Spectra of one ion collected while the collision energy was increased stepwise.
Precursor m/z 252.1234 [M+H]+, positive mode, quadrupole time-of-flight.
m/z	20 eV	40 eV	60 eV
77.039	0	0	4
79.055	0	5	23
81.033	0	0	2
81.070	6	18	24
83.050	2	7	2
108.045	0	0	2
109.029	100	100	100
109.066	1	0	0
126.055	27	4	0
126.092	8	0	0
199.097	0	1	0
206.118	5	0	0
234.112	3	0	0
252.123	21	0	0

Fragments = 126.055 C6H8NO2+; 109.029 C6H5O2+; 81.070 C6H9+; 79.055 C6H7+
Formula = C13H17NO4
Smiles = Cc1occc1C(=O)NC1CCC(C(=O)O)CC1
Name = 4-(2-methylfuran-3-amido)cyclohexane-1-carboxylic acid
